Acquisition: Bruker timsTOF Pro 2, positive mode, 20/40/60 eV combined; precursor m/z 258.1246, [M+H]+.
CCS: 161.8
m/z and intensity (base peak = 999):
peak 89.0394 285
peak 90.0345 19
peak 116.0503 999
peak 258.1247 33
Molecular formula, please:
C14H15N3O2
What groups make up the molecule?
nitrile; benzene ring
Connectivity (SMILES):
c1(C#N)cccc(Cn2c(C(C)(C)C)noc2=O)c1
Identified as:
3-[(3-tert-butyl-5-oxo-4,5-dihydro-1,2,4-oxadiazol-4-yl)methyl]benzonitrile
